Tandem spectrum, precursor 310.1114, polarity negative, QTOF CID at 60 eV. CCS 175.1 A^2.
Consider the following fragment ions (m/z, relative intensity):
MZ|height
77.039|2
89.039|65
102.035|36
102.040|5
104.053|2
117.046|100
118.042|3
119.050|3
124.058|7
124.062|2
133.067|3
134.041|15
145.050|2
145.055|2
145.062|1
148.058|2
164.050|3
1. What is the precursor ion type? [M-H]-
2. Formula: C16H14FN5O
3. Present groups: amide; benzene ring; aryl fluoride
4. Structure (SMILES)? Cc1ccc(F)cc1NC(=O)Cn1nnc(-c2ccccc2)n1
